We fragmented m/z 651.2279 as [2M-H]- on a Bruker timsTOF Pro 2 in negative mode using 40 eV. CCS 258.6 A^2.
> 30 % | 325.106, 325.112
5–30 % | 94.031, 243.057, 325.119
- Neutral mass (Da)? 326.1179
- What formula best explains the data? C17H15FN4O2
- Please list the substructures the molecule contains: amide; benzene ring; pyridine; imidazole; aryl fluoride
- Top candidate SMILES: c1cc(F)cc(CNC(=O)c2ccc(O)nc2)c1-n1ccnc1C
